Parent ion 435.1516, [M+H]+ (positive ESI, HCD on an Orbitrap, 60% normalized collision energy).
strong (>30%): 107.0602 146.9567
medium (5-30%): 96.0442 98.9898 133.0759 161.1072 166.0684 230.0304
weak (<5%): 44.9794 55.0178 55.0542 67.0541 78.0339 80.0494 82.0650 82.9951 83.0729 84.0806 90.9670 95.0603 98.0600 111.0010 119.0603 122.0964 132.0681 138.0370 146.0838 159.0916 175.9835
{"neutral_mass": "434.1446", "precursor_ion": "C20H27N4O3S2+", "formula": "C20H26N4O3S2", "smiles": "N1(S(=O)(=O)c2cccs2)CCCCC1C(=O)NC1CCN(c2ccccn2)CC1"}
